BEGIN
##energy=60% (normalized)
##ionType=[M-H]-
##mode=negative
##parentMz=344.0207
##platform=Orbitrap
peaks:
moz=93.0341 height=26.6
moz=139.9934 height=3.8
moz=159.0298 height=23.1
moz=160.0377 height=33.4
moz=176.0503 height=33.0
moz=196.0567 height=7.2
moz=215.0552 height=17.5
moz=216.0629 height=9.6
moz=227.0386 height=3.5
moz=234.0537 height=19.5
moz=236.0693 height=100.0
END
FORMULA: C14H10F3NO4S
SMILES: O=C(O)c1ccc(S(=O)(=O)Nc2cccc(C(F)(F)F)c2)cc1
